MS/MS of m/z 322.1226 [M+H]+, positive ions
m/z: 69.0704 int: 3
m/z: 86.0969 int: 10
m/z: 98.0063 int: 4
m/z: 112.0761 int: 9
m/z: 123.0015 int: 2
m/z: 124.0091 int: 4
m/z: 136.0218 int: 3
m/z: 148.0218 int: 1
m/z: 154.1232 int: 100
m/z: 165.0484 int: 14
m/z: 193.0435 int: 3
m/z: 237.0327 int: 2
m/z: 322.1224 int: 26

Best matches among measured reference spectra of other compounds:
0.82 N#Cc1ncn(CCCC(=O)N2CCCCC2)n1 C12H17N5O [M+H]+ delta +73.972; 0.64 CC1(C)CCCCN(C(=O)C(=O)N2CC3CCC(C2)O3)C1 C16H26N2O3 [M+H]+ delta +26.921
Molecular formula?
C15H19N3O3S
Identify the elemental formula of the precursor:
C15H20N3O3S+
Total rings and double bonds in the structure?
8
Structural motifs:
amide; piperidine; thiophene
Assigned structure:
O=C(CCCn1c(-c2cccs2)noc1=O)N1CCCCC1
Chemical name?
4-[4-oxo-4-(piperidin-1-yl)butyl]-3-(thiophen-2-yl)-4,5-dihydro-1,2,4-oxadiazol-5-one
MS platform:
Bruker timsTOF Pro 2
Energy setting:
20/40/60 eV combined
CCS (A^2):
173.7
